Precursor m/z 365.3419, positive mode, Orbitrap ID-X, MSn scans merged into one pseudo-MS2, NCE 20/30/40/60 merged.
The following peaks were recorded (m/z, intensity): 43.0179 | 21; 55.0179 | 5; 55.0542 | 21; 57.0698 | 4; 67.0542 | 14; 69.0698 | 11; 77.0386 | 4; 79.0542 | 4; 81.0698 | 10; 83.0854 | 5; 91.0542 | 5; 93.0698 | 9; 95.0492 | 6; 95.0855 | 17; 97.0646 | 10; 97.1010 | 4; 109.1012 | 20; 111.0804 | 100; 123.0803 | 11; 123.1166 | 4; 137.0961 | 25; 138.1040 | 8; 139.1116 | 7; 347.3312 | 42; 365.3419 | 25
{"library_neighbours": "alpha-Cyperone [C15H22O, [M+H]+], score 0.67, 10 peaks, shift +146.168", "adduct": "[M+H]+", "formula": "C24H44O2", "precursor_ion": "C24H45O2+", "fragments": "347.3312 C24H43O+, 137.0961 C9H13O+, 111.0804 C7H11O+", "class": "Lipids and lipid-like molecules > Fatty Acyls > Fatty alcohols", "smiles": "CC1=C(CCCCCCCCCCCCCCCO)C(C)(C)CCC1=O", "name": "tCFA15"}
